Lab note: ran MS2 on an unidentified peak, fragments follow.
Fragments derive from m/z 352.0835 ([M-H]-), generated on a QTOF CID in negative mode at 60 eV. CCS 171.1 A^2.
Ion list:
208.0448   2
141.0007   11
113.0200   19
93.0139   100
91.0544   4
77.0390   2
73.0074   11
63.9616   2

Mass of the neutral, [M-H]- basis: 352.0835 + 1.0073 = 353.0908 Da
Mass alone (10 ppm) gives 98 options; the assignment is C17H17F2NO3S, error +3.0 ppm, RDBE 9.
Fragment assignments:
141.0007 C6H5O2S-, loss of C11H11F2NO
113.0200 C6H3F2-, loss of C11H13NO3S
93.0139 C6H2F-, loss of C11H14FNO3S
73.0074 C6H-, loss of C11H15F2NO3S
Fragments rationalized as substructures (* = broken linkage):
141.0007 *S(=O)(=O)c1ccccc1
113.0200 *c1ccc(F)cc1F
Candidate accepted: O=S(=O)(NC1(c2ccc(F)cc2F)CCOCC1)c1ccccc1, C17H17F2NO3S.
